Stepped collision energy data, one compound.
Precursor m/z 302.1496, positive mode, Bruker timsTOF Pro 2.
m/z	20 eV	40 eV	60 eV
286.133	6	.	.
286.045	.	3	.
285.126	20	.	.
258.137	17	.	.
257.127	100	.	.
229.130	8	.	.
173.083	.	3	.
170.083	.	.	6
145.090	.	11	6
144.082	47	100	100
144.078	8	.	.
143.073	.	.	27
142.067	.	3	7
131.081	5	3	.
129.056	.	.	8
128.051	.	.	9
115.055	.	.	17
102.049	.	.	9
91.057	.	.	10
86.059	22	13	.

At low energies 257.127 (C15H17N2O2+) dominates the spectrum; 144.082 (C10H10N+) does so at high energies.
adduct	[M+H]+
fragments	285.126 C16H17N2O3+, 258.137 C15H18N2O2+, 257.127 C15H17N2O2+, 145.090 C10H11N+, 144.082 C10H10N+, 143.073 C10H9N+, 115.055 C9H7+, 86.059 C4H8NO+
formula	C16H19N3O3
smiles	Cc1ccc2c(CC(=O)NC3(C(N)=O)CCOC3)c[nH]c2c1
